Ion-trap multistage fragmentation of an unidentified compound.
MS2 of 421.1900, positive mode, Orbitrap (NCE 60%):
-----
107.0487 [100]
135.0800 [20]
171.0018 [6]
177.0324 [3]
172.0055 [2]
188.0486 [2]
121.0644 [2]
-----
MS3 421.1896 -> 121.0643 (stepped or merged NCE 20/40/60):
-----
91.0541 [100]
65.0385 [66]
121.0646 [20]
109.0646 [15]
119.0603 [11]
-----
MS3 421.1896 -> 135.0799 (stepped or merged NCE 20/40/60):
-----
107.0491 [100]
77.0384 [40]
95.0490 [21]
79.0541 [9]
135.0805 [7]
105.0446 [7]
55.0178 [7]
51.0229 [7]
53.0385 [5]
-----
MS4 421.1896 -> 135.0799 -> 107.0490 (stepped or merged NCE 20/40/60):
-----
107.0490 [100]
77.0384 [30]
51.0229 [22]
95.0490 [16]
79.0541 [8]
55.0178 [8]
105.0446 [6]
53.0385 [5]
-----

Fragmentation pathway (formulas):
C20H29N4O4S+ -(C12H20N4O3S)-> C8H9O+
C20H29N4O4S+ -(C11H18N4O3S)-> C9H11O+ -(C2H4)-> C7H7O+
Question: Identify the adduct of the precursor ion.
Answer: [M+H]+
Question: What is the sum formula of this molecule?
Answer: C20H28N4O4S
Question: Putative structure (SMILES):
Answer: CCOc1ccc(CNC(=O)C2CCN(S(=O)(=O)c3cn(CC)cn3)CC2)cc1
Question: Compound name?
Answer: N-[(4-ETHOXYPHENYL)METHYL]-1-[(1-ETHYL-1H-IMIDAZOL-4-YL)SULFONYL]PIPERIDINE-4-CARBOXAMIDE
